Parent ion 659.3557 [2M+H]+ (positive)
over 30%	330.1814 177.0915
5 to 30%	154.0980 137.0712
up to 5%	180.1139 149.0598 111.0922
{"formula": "C18H23N3O3", "groups": "amide; benzene ring; pyrazole", "smiles": "Cc1nn(C)c(C)c1C(=O)NC(C)c1ccc2c(c1)OCCCO2", "instrument": "Bruker timsTOF Pro 2", "collision_energy": "stepped 20/40/60 eV", "ccs": "257.6"}
